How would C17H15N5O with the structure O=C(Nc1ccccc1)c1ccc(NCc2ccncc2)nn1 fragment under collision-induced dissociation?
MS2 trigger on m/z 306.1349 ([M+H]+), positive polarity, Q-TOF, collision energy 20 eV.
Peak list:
strong (>30%): 213.0779 [C11H9N4O+] 306.1356 [C17H16N5O+]
medium (5-30%): 288.1257 [C17H14N5+] 231.0881
weak (<5%): 93.0579 [C6H7N+]
